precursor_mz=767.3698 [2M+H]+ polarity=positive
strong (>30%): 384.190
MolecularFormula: C19H24F3N3O2
Which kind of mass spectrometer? Bruker timsTOF Pro 2
CE: 20 eV
CCS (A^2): 266.6
